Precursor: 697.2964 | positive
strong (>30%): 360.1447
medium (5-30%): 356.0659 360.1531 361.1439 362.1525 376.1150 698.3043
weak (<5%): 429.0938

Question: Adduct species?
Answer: [2M+Na]+
Question: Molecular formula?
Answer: C18H19N5O2
Question: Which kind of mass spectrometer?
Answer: Bruker timsTOF Pro 2
Question: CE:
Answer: 20 eV
Question: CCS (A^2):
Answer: 232.0
